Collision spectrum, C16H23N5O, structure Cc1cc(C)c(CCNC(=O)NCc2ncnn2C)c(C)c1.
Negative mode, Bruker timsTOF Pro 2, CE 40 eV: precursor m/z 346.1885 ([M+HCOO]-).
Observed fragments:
-----
pico 217.134 intens. 4 <C13H17N2O->
pico 154.073 intens. 100 <C5H8N5O->
pico 144.045 intens. 5
pico 136.063 intens. 8 <C5H6N5->
pico 135.052 intens. 29
pico 133.103 intens. 47 <C10H13->
pico 82.041 intens. 52 <C3H4N3->
-----
